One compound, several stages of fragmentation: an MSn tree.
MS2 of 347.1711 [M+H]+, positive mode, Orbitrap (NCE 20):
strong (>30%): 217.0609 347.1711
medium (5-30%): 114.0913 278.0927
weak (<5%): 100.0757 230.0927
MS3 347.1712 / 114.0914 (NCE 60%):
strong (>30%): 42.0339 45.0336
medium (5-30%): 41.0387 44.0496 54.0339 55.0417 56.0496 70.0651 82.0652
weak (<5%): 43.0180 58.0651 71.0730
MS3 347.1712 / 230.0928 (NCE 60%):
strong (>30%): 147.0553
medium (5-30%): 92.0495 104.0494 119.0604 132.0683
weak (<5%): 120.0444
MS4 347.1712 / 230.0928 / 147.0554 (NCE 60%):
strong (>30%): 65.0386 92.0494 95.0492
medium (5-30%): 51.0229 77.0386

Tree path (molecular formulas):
C17H23N4O4+, minus C11H11N3O3 gives C6H12NO+
C17H23N4O4+, minus C5H11NO2 gives C12H12N3O2+, minus C4H5NO gives C8H7N2O+
Formula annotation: C17H22N4O4
Inferred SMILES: CCn1c(=O)c(=O)[nH]c2cc(C(=O)NCC3CN(C)CCO3)ccc21
